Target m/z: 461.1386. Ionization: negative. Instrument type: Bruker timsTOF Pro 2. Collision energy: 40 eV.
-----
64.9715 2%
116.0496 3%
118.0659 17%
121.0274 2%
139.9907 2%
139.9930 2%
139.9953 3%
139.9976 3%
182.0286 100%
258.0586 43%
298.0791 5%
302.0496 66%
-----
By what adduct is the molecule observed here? [M+HCOO]-
Which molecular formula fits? C21H24N2O5S
Best-matching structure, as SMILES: CC(C)(C)NC(=O)COC(=O)c1cccc(S(=O)(=O)N2CCc3ccccc32)c1
